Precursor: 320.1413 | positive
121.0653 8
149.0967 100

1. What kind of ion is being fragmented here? [M+H]+
2. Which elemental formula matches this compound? C18H22ClNO2
3. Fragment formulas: 149.0967 C10H13O+, 121.0653 C8H9O+
4. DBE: 8
5. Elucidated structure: CCC(NCC(O)c1ccc(Cl)cc1)c1ccc(OC)cc1
6. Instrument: Orbitrap ID-X
7. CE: NCE 20
